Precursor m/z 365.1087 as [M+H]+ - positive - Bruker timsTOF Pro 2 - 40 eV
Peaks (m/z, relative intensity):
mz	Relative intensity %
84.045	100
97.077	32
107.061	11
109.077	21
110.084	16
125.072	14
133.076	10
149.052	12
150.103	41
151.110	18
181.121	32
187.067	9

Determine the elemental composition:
C16H17FN4O3S
Structural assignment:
CCn1cc(C2OCCC2NS(=O)(=O)c2cccc(F)c2C#N)cn1
What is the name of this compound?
2-cyano-N-[(2R,3S)-2-(1-ethyl-1H-pyrazol-4-yl)oxolan-3-yl]-3-fluorobenzene-1-sulfonamide
